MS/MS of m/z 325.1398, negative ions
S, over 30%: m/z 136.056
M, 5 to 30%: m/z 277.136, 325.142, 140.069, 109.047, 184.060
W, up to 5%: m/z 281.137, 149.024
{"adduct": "[M-H]-", "neutral_mass": "326.1464", "candidate_formulas": "C16H23FN2O2S (+2.0 ppm), C13H22ClF3N4 (-4.4 ppm), C19H22N2OS (+5.5 ppm), C13H19FN6O3 (-9.8 ppm); 43 CHNOPSFCl formulas within 10 ppm", "formula": "C16H23FN2O2S", "fragments": "277.136 C15H18FN2O2-; 136.056 C8H7FN-; 109.047 C7H6F-", "smiles": "CSCc1cc(F)ccc1CNC(=O)NCC1CCC(O)C1", "instrument": "Bruker timsTOF Pro 2", "collision_energy": "stepped 20/40 eV", "ccs": "177.7"}
